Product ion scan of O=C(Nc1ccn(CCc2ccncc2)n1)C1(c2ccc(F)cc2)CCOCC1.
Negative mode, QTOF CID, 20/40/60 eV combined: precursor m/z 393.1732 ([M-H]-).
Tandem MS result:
108.021[25] "C4H2N3O-"
179.088[10] "C11H12FO-"
288.116[100] "C15H15FN3O2-"
393.174[37] "C22H22FN4O2-"
Collision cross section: 200.2
